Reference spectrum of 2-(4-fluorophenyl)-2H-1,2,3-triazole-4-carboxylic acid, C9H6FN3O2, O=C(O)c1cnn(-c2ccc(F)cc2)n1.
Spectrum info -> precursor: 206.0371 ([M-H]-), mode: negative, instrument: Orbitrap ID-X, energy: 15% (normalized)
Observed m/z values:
strong (>30%): 135.0363 162.0469
medium (5-30%): 110.0411
weak (<5%): 206.0365
